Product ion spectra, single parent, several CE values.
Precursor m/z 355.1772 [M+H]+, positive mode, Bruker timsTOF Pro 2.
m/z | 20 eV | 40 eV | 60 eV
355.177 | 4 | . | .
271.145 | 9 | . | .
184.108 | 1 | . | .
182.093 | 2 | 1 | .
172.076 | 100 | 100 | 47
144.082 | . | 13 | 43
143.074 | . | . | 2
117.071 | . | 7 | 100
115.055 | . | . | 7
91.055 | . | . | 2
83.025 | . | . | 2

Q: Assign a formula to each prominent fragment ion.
172.076 C11H10NO+; 144.082 C10H10N+
What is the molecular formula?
C19H22N4O3
Proposed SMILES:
COC1CC(c2nnc(C)o2)N(C(=O)c2cc3c(C)c(C)ccc3[nH]2)C1
